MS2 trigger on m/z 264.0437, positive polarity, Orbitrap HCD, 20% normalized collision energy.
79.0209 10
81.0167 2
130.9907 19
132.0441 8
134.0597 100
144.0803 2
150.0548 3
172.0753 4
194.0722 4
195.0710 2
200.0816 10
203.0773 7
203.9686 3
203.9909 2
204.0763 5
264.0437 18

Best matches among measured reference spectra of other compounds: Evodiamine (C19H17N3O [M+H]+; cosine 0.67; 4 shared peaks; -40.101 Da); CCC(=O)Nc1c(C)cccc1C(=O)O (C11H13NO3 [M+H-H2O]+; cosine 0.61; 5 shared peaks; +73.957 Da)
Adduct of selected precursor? [M+H-H2O]+
Anyone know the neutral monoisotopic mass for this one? 281.0470
Chemical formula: C11H11N3O4S
Compound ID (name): 2-(N-methyl-1H-pyrazole-4-sulfonamido)benzoic acid
Structure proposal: CN(c1ccccc1C(=O)O)S(=O)(=O)c1cn[nH]c1
